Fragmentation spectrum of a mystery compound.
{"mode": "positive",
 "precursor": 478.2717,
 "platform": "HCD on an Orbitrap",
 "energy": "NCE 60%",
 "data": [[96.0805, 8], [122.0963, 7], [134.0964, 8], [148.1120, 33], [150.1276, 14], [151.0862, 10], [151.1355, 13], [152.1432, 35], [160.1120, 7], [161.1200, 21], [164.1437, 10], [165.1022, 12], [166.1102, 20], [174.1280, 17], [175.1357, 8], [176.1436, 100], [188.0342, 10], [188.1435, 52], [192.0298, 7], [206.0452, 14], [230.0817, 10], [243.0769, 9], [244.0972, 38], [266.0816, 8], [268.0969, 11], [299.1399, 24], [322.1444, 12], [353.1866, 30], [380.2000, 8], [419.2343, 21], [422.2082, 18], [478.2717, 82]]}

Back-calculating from [M+H]+, 478.2717 - 1.0073 yields a neutral mass of 477.2644 Da.
5 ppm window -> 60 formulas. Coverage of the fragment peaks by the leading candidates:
C23H38F3N3O2S +1.6 ppm, 99%
C21H35N9O2S +2.1 ppm, 98%
C28H35N3O4 +3.5 ppm, 99%
Tied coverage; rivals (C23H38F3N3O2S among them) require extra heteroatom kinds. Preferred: C28H35N3O4, +3.5 ppm, RDBE 13.
Fragment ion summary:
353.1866 C21H25N2O3+, loss of C7H11NO
244.0972 C14H14NO3+, loss of C14H22N2O
188.1435 C13H18N+, loss of C15H18N2O4
176.1436 C12H18N+, loss of C16H18N2O4
161.1200 C11H15N+, loss of C17H21N2O4
152.1432 C10H18N+, loss of C18H18N2O4
148.1120 C10H14N+, loss of C18H22N2O4
Chemical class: Benzopyrans / 1-benzopyrans
Hence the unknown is CC1CCN2CC34CC5(C(=O)Nc6c5ccc5c6C(=O)CC(C)(C)O5)C(C)(C)C3CC12C(=O)N4C, corresponding to C28H35N3O4.
